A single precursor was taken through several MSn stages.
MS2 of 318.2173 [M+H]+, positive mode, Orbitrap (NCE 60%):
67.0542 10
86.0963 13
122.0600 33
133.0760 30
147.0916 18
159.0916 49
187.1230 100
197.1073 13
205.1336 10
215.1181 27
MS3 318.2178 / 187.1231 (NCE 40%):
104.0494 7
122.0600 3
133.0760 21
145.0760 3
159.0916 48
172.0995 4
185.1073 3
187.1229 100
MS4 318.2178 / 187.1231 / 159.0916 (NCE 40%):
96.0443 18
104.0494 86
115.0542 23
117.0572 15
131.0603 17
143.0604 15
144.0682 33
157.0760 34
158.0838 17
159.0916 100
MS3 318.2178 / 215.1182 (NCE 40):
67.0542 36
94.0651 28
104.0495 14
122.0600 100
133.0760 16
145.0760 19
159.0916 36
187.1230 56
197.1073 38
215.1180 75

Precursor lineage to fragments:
C18H28N3O2+, minus C6H13NO2 gives C12H15N2+, minus C2H4 gives C10H11N2+
C18H28N3O2+, minus C5H13NO gives C13H15N2O+
formula	C18H27N3O2
smiles	CC(O)c1cccc(N2CCC(C(=O)N3CCCCC3)CC2)n1
